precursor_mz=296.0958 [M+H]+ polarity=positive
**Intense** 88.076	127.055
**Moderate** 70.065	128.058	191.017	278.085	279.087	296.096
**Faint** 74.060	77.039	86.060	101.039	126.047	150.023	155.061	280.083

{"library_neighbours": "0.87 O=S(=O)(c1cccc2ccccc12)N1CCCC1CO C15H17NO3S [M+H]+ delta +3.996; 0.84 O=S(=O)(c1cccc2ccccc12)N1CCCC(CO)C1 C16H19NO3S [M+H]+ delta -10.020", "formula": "C14H17NO4S", "fragments": "278.085 C14H16NO3S+, 191.017 C10H7O2S+, 127.055 C10H7+, 88.076 C4H10NO+, 70.065 C4H8N+", "rdbe": "7", "smiles": "O=S(=O)(c1ccc2ccccc2c1)N(CCO)CCO", "instrument": "Bruker timsTOF Pro 2", "collision_energy": "stepped 20/40/60 eV", "ccs": "161.5"}
